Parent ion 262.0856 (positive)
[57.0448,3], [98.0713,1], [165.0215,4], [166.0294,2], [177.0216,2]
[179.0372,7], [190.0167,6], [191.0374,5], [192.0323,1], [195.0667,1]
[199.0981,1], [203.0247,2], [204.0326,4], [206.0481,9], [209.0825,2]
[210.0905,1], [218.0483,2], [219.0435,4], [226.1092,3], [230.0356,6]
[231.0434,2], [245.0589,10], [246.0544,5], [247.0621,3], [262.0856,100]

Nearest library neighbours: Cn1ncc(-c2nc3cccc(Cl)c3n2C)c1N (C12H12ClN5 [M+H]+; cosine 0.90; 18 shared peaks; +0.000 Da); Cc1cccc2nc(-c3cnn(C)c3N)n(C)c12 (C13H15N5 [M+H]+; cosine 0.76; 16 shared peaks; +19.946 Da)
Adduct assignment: [M+H]+
Candidate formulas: C12H12ClN5 (+0.8 ppm), C7H17FNO6P (+2.2 ppm), C6H16FN3O5S (-4.4 ppm); 14 CHNOPSFCl formulas within 5 ppm
What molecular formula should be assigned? C12H12ClN5
Q: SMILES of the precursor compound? Cn1ncc(-c2nc3cc(Cl)ccc3n2C)c1N
Instrument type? Orbitrap ID-X, MSn scans merged into one pseudo-MS2
Collision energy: NCE 15/20/40/45/60 merged
